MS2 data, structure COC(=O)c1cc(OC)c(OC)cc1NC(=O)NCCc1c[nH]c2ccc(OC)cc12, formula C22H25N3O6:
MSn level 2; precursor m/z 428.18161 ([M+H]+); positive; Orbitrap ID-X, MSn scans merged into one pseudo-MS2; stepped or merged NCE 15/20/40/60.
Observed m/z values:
<peaks>
- 63.02284 ... 10
- 80.04938 ... 5
- 81.05722 ... 2
- 82.04124 ... 3
- 90.03376 ... 5
- 94.02870 ... 7
- 95.01268 ... 12
- 109.05216 ... 3
- 110.03618 ... 13
- 125.05961 ... 27
- 130.06505 ... 5
- 131.07287 ... 5
- 137.04709 ... 3
- 143.07288 ... 3
- 152.07047 ... 36
- 159.06768 ... 5
- 174.09117 ... 11
- 180.06544 ... 100
- 212.09173 ... 45
- 217.09710 ... 10
</peaks>
